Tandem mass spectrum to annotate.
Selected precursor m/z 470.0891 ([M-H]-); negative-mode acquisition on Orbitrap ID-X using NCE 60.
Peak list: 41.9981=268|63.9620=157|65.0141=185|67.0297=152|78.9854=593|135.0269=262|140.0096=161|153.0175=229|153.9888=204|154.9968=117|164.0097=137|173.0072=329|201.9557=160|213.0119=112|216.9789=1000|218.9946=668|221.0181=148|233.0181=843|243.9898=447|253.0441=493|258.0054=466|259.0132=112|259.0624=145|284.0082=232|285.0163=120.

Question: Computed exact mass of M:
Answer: 471.0959
Question: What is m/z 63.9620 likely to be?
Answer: O2S-
Question: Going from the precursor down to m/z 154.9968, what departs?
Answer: C10H14FN7O2S
Question: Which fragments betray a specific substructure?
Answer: 41.9981 = cyanate
Question: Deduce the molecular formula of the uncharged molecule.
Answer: C17H19F2N7O3S2
Question: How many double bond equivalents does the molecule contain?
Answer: 11
Question: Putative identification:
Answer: NVP-QAV-572
Question: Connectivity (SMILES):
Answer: Cc1nc(NC(=O)NCCc2nnn(CCF)n2)sc1-c1ccc(S(C)(=O)=O)c(F)c1
